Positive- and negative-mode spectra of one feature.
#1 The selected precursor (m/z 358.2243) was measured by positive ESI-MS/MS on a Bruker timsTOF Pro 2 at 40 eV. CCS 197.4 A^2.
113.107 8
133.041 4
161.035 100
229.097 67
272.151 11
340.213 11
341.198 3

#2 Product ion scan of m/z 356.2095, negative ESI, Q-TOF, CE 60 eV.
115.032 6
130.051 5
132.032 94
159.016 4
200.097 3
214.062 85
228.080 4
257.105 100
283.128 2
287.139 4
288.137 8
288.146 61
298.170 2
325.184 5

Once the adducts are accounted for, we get 357.2170 from 358.2243 as [M+H]+, 357.2168 from 356.2095 as [M-H]-.
Composition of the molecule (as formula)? C19H27N5O2. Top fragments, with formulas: from the [M+H]+ precursor, 340.213 C19H26N5O+, 272.151 C14H18N5O+, 229.097 C13H13N2O2+, 161.035 C8H5N2O2+, 113.107 C6H13N2+. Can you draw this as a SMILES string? CN1CCN(C(=O)c2ccc3c(c2)[nH]c(=O)n3C2CCCC2)C(CN)C1.
